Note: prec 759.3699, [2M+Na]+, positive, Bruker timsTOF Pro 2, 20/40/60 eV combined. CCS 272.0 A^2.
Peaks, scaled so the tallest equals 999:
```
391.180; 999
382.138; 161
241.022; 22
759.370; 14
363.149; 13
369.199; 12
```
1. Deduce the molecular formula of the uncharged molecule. C22H25FN2O2
